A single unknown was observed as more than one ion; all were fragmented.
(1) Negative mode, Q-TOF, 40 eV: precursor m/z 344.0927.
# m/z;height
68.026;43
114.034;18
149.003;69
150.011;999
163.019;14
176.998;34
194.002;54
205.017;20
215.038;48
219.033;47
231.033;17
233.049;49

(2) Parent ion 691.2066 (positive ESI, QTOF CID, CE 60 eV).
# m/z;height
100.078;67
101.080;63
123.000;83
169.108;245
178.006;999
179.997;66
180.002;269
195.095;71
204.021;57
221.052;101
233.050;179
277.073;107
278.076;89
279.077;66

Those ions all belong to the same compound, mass 345.1000 from 344.0927 as [M-H]-, 345.0997 from 691.2066 as [2M+H]+.
{"formula": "C16H16ClN5O2", "fragments": "from the [M-H]- precursor, 233.049 C12H10ClN2O-, 219.033 C11H8ClN2O-, 215.038 C12H8ClN2-, 150.011 C8H5ClN-, 149.003 C8H4ClN-", "smiles": "O=C(c1cc2cc(Cl)ccc2[nH]1)N1CCOC(Cn2ccnn2)C1"}
